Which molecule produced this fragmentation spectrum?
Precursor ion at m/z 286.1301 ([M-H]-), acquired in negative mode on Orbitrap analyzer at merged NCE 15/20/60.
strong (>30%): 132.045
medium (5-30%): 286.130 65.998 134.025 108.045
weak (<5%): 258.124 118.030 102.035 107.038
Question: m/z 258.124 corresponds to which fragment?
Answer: C14H16N3O2-
Question: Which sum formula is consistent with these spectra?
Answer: C14H17N5O2
Question: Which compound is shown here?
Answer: N-(2-hydroxyphenyl)-1-(piperidin-4-yl)-1H-1,2,3-triazole-4-carboxamide
Question: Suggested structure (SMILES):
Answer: c1(O)ccccc1NC(=O)c1cn(C2CCNCC2)nn1
